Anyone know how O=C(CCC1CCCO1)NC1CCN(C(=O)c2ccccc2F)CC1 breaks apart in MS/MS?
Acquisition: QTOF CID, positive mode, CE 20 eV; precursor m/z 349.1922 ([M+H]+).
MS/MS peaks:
85.0293	2	C4H5O2+
123.0250	2	C7H4FO+
127.0764	34	C7H11O2+
206.0984	8	C12H13FNO+
223.1252	65	C12H16FN2O+
331.1828	3	C19H24FN2O2+
349.1931	100	C19H26FN2O3+
